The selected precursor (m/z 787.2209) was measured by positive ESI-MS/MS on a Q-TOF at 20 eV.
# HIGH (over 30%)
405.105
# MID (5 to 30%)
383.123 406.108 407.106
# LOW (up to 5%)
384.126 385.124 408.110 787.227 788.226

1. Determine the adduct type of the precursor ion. [2M+Na]+
2. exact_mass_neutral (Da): 382.1151
3. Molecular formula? C21H19FN2O2S
4. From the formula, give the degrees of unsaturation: 13
